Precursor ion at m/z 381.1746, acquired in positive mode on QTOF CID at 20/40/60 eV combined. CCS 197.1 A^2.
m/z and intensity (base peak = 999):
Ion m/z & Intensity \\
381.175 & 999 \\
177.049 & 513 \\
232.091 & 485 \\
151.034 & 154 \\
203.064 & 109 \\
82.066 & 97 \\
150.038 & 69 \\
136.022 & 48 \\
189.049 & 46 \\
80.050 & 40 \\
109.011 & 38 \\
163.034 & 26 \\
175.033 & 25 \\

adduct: [M+H]+
formula: C21H24N4OS
smiles: Cc1cccc(C)c1NC(=O)CN1CCN(c2nc3ccccc3s2)CC1
name: 2-[4-(1,3-benzothiazol-2-yl)piperazin-1-yl]-N-(2,6-dimethylphenyl)acetamide
